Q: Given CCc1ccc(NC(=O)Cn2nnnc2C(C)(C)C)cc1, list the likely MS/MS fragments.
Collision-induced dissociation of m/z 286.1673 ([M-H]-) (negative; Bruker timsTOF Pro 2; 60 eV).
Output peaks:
dominant, > 30 %: 97.078; 125.083.
